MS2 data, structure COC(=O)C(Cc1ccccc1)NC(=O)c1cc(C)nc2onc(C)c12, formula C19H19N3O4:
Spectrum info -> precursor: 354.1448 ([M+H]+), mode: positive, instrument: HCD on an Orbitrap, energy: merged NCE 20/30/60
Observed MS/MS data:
#m/z | 相対強度 | 帰属
91.0539 | 34 | C7H7+
93.0695 | 5 | C7H9+
95.0488 | 9 | 
103.0540 | 50 | C8H7+
105.0443 | 6 | C6H5N2+
105.0695 | 9 | C8H9+
106.0283 | 13 | 
121.0647 | 78 | C8H9O+
131.0492 | 18 | C9H7O+
133.0392 | 7 | C7H5N2O+
135.0804 | 9 | C9H11O+
147.0549 | 12 | C8H7N2O+
161.0342 | 5 | C8H5N2O2+
175.0503 | 24 | C9H7N2O2+
179.0448 | 14 | 
192.0768 | 54 | C9H10N3O2+
263.0815 | 8 | C16H11N2O2+
294.1238 | 100 | C17H16N3O2+
322.1190 | 20 | C18H16N3O3+
354.1451 | 49 | C19H20N3O4+
